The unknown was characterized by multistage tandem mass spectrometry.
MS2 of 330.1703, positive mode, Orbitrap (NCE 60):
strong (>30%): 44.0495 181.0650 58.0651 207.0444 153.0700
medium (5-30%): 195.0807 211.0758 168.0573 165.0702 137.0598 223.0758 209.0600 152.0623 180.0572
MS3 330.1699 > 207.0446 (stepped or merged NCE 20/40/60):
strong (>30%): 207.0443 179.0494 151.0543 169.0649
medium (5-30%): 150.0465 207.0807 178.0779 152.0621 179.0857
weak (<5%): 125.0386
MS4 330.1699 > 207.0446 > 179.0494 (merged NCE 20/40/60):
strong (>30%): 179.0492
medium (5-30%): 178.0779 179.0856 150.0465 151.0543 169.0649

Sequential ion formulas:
C19H24NO4+ -(C5H17NO2)-> C14H7O2+ -(CO)-> C13H7O+
Fragmented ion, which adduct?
[M+H]+
Write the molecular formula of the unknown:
C19H23NO4
Which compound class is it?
Alkaloids and derivatives > Morphinans
Which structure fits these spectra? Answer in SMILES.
COC1=CC2C3Cc4ccc(OC)c(O)c4C2(CCN3C)CC1=O
Name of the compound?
Sinomenine
Family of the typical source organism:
Menispermaceae
